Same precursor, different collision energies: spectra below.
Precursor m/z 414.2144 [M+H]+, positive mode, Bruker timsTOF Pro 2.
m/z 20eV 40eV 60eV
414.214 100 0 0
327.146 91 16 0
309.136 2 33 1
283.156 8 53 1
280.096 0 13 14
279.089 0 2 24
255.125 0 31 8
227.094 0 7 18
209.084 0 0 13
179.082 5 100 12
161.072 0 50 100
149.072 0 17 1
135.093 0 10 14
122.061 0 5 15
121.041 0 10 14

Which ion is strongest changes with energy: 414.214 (C21H28N5O4+) at the low end, 161.072 (C9H9N2O+) at the high end.
From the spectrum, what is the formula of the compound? C21H27N5O4
Which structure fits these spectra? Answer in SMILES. CCOc1cccnc1C(=O)NCC1CCn2ncc(C(=O)N3CCOCC3)c2C1
